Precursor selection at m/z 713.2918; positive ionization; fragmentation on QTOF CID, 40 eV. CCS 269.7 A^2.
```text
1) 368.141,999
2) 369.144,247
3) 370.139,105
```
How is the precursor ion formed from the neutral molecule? [2M+Na]+
Determine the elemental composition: C18H23N3O2S
